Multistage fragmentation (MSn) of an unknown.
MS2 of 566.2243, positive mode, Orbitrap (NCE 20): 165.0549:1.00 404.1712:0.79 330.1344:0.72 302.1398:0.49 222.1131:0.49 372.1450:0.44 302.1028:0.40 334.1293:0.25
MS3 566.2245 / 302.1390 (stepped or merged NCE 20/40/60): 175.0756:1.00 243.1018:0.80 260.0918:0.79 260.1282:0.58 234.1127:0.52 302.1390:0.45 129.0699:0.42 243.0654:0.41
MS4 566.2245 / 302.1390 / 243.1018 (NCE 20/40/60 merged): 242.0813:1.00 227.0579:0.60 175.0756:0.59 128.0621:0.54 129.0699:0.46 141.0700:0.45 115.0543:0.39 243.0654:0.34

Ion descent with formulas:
C27H36NO12+, minus C10H16O8 gives C17H20NO4+, minus C2H5NO gives C15H15O3+
Precursor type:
[M+H]+
State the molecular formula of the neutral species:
C27H35NO12
Assigned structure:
C=CC1C(OC2OC(CO)C(O)C(O)C2O)OC=C(C(=O)OC)C1CC1c2cc(O)c(O)cc2CCN1C(C)=O
Any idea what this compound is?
Ipecoside
Reported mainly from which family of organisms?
Rubiaceae
